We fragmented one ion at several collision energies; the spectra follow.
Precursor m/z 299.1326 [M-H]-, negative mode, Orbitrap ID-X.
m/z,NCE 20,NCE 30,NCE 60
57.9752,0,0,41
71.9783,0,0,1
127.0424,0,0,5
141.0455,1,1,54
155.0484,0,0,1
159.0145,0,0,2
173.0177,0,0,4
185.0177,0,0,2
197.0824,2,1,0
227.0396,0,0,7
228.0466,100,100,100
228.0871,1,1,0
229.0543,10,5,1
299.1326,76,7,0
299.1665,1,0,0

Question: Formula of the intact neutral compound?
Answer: C16H20N4S
Question: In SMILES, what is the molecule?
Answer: CC(C)CCSc1nnc(-c2c[nH]c3ccccc23)n1C
